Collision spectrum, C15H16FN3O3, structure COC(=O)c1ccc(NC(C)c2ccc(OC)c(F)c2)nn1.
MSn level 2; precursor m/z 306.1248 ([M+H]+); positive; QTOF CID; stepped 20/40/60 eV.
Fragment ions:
67.0294:5 77.0388:7[C6H5+] 90.0462:2 91.0543:2[C7H7+] 94.0402:12[C4H4N3+] 101.0387:4[C8H5+] 103.0544:14[C8H7+] 105.0697:2[C8H9+] 109.0449:11[C7H6F+] 118.0418:4 121.0450:5[C8H6F+] 122.0352:38[C5H4N3O+] 123.0607:3[C8H8F+] 133.0650:2[C9H9O+] 137.0400:3[C8H6FO+] 138.0478:25 153.0714:100[C9H10FO+] 154.0614:31[C6H8N3O2+] 274.0991:6[C14H13FN3O2+] 306.1253:10[C15H17FN3O3+]
Collision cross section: 173.6
